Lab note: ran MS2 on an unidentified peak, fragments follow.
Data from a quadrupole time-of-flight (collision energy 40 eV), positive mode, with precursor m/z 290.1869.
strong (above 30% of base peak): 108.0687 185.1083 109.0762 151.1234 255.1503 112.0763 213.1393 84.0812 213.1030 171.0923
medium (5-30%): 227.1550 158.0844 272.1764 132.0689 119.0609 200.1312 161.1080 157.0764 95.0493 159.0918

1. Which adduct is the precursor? [M+H]+
2. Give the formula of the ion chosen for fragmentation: C16H24N3O2+
3. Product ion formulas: 185.1083 C12H13N2+; 109.0762 C6H9N2+; 108.0687 C6H8N2+
4. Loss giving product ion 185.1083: C4H11NO2
5. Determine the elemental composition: C16H23N3O2
6. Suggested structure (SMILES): CCCNc1ccccc1NC(=O)C1CCCCC(=O)N1
